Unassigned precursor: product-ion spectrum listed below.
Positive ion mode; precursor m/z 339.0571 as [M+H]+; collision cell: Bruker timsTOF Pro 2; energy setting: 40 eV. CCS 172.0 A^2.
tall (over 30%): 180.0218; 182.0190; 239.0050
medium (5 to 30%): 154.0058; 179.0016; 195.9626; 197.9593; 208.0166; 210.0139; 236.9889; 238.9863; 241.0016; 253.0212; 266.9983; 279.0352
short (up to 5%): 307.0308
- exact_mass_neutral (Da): 338.0492
- Peak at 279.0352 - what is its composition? C13H12ClN2OS+
- What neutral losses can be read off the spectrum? CH4O (methanol) to 307.0308
- Empirical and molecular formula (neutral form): C15H15ClN2O3S
- Output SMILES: C=CCn1c(SC(C)C(=O)OC)nc2ccc(Cl)cc2c1=O
